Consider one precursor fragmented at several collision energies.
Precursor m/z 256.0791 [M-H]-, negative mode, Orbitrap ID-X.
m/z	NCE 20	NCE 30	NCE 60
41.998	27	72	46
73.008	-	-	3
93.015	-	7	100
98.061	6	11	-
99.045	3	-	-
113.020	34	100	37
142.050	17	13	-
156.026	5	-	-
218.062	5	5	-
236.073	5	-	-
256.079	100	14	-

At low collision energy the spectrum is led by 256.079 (C12H12F2NO3-); at high energy, 93.015 (C6H2F-) takes over.
What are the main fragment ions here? 142.050 C6H8NO3-; 113.020 C6H3F2-; 98.061 C5H8NO-; 93.015 C6H2F-; 41.998 CNO-. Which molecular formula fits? C12H13F2NO3. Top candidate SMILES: C(=O)(O)CCCCNC(=O)c1cc(F)ccc1F.
